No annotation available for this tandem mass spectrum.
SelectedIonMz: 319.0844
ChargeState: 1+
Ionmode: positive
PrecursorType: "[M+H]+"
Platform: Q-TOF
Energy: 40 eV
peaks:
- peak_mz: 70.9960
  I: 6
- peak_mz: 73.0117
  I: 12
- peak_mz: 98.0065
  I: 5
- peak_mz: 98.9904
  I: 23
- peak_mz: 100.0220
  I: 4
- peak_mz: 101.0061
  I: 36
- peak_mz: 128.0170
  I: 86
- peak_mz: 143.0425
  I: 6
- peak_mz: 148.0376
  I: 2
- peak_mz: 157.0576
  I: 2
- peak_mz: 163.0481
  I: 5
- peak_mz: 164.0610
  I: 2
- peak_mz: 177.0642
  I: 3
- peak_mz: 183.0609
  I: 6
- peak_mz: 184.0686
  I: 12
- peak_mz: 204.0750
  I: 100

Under [M+H]+, neutral M equals 319.0844 - 1.0073 = 318.0771 Da.
Accurate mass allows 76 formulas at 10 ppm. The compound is C12H13F3N4OS (+2.9 ppm, 7 rings plus double bonds).
Fragment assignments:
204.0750 C8H9F3N3+, loss of C4H5NOS
184.0686 C8H8F2N3+, loss of C4H6FNOS
163.0481 C6H6F3N2+, loss of C6H8N2OS
128.0170 C5H6NOS+, loss of C7H8F3N3
100.0220 C4H6NS+, loss of C8H8F3N3O
98.9904 C4H3OS+, loss of C8H11F3N4
All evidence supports C12H13F3N4OS with the connectivity COc1nscc1CN(C)c1nc(C)cc(C(F)(F)F)n1.
